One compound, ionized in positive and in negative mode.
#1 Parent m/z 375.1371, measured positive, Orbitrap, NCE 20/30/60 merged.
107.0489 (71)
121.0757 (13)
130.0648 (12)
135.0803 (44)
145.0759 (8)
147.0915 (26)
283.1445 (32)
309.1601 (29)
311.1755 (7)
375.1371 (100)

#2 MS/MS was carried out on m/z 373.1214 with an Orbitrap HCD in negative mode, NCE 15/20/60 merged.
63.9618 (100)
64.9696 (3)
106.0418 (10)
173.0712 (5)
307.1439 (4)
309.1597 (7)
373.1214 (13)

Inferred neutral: 374.1298 from 375.1371 as [M+H]+, 374.1287 from 373.1214 as [M-H]-
1. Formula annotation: C19H22N2O4S
2. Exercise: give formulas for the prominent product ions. from the [M-H]- precursor, 309.1597 C19H21N2O2-, 307.1439 C19H19N2O2-, 173.0712 C10H9N2O-, 106.0418 C7H6O-, 63.9618 O2S-
3. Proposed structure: CCOc1ccc(CC(=O)Nc2ccc(N3CCCS3(=O)=O)cc2)cc1
